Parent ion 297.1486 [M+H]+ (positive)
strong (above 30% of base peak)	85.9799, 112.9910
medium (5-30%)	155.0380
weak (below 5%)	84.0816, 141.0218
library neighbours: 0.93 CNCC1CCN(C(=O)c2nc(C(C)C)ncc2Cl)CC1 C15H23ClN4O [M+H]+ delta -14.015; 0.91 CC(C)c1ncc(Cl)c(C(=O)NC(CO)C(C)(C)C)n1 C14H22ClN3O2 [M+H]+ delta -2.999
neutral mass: 296.1404
formula: C14H21ClN4O
fragments: 155.0380 C7H8ClN2+; 112.9910 C4H2ClN2+; 84.0816 C5H10N+
diagnostic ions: 84.0816 = tetrahydropyridinium (piperidine type)
smiles: CNC1CCN(C(=O)c2nc(C(C)C)ncc2Cl)CC1
name: 1-[5-chloro-2-(propan-2-yl)pyrimidine-4-carbonyl]-N-methylpiperidin-4-amine
instrument: Bruker timsTOF Pro 2
collision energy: 60 eV
ccs: 166.7
